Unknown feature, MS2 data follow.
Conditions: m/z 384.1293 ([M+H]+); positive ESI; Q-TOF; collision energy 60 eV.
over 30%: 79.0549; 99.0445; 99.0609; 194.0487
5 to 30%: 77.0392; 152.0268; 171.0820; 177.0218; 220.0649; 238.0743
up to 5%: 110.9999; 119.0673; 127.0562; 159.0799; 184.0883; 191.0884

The [M+H]+ assignment implies a neutral mass of 384.1293 - 1.0073 = 383.1220 Da.
formula_candidates=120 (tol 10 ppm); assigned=C18H20ClF2N3O2; error=+2.1 ppm; rdbe=9
Assign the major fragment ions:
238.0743 C11H13ClN3O+, loss of C7H8F2O
177.0218 C9H6ClN2+, loss of C9H15F2NO2
119.0673 C6H9F2+, loss of C12H12ClN3O2
99.0609 C6H8F+, loss of C12H13ClFN3O2
Candidate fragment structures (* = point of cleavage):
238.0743 *Nc1cc(-c2ccc(Cl)cc2)nn1CCO
177.0218 *c1cc(-c2ccc(Cl)cc2)nn1*
119.0673 *C1CCC(F)(F)CC1
Final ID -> O=C(Nc1cc(-c2ccc(Cl)cc2)nn1CCO)C1CCC(F)(F)CC1 | C18H20ClF2N3O2
